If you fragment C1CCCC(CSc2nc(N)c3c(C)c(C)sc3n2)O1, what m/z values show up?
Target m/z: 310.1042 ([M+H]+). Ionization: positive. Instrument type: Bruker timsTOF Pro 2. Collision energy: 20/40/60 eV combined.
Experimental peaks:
310.1047 / 1.000 = C14H20N3OS2+, 212.0317 / 0.765 = C8H10N3S2+, 151.0331 / 0.228, 195.0050 / 0.151 = C8H7N2S2+, 178.0439 / 0.145 = C8H8N3S+, 165.0489 / 0.129 = C8H9N2S+, 153.0488 / 0.079, 81.0702 / 0.053 = C6H9+, 79.0545 / 0.046 = C6H7+, 179.0514 / 0.034, 138.0376 / 0.033, 120.0684 / 0.024, 224.0311 / 0.024 = C9H10N3S2+
